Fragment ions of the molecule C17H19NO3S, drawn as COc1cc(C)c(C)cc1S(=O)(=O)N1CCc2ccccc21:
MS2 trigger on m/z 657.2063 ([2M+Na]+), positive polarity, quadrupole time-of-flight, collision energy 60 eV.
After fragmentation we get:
[
(340.0986,100) "C17H19NNaO3S+";
(223.0406,66) "C9H12NaO3S+";
(222.0343,4);
(191.1099,3);
(191.1038,8);
(174.0650,4);
(158.0757,3);
(158.0706,13) "C9H11NaO+";
(157.0663,4);
(149.0601,10);
(141.0560,23)
]
Ion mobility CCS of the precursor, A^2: 251.8
